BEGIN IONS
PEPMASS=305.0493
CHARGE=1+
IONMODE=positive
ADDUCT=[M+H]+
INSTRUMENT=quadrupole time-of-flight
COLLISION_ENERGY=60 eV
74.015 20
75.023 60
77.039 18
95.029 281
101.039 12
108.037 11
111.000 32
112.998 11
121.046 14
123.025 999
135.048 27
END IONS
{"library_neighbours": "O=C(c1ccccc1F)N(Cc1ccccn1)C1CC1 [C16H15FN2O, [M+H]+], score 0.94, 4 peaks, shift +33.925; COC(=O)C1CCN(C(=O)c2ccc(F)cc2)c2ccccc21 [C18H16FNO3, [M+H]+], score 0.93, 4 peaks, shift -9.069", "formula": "C15H10ClFN2O2", "smiles": "Fc1ccccc1-c1nnc(COc2ccccc2Cl)o1"}
